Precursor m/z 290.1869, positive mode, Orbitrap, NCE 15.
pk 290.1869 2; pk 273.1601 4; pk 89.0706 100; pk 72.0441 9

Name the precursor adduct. [M+H]+. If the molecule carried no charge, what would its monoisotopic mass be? 289.1790. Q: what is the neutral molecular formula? C16H23N3O2. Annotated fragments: 273.1601 C16H21N2O2+; 89.0706 C3H9N2O+; 72.0441 C3H6NO+. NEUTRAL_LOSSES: H3N (ammonia) to 273.1601. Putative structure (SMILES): NC(=O)CCNC(=O)NC1CCC(c2ccccc2)CC1.
